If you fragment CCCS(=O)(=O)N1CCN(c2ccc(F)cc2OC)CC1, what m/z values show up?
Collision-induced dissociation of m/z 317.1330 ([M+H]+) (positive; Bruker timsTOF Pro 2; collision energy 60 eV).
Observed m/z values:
138.0360 87
152.0513 999
153.0590 778
168.0825 456
